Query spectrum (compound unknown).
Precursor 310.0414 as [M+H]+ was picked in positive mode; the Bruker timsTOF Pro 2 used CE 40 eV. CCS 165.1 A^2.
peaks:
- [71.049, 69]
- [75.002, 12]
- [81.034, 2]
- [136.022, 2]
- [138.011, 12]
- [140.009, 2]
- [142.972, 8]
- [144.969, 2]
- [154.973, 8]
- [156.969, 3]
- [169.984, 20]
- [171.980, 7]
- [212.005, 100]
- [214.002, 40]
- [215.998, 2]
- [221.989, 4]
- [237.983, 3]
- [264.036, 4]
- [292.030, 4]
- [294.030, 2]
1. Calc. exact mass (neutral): 309.0339
2. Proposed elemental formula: C13H12ClN3O2S
3. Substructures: amide, benzene ring, aryl chloride
4. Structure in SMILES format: O=C(Nc1nsc(-c2ccccc2Cl)n1)C1CCCO1
